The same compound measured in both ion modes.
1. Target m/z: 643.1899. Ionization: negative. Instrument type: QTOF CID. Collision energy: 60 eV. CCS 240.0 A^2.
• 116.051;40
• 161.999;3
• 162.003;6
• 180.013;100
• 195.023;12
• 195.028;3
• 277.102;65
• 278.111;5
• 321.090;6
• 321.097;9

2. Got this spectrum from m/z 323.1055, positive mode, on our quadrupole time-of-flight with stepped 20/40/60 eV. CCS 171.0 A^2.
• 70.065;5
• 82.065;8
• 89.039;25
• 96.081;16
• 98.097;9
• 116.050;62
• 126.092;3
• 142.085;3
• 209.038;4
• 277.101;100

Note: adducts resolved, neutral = 322.0986 from 643.1899 as [2M-H]-; 322.0982 from 323.1055 as [M+H]+.
Q: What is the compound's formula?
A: C15H18N2O4S
Q: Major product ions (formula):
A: from the [2M-H]- precursor, 195.023 C8H7N2O2S-; 180.013 C8H6NO2S-; 162.003 C8H4NOS-; 116.051 C8H6N-
Q: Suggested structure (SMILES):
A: Cc1ccc(C#N)cc1S(=O)(=O)N1CCC(C(=O)O)C(C)C1
